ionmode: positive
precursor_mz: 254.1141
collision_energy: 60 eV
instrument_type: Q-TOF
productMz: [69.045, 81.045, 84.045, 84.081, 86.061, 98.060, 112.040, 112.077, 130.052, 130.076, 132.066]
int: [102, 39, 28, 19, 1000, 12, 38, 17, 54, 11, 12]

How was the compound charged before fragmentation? [M+H]+. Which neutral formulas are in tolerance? C11H15N3O4 (+2.2 ppm), C9H17F2N3OS (+3.1 ppm), C10H18F2NO2P (+9.9 ppm); 15 CHNOPSFCl formulas within 10 ppm. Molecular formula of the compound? C11H15N3O4. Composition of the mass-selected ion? C11H16N3O4+. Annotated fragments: 130.052 C5H8NO3+; 112.040 C5H6NO2+; 86.061 C4H8NO+; 81.045 C4H5N2+; 69.045 C3H5N2+. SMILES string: O=C(O)C1COCCN1C(=O)CCn1cccn1.
